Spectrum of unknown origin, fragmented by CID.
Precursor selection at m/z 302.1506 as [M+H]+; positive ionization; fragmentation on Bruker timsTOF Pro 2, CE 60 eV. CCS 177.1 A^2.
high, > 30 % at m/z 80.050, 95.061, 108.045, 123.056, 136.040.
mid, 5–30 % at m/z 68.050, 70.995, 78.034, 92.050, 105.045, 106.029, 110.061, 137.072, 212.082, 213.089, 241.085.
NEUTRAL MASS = 301.1426
PRECURSOR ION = C16H20N3O3+
FORMULA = C16H19N3O3
RDBE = 9
SMILES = CCOc1nc(C)ccc1C(=O)NCc1ccnc(OC)c1
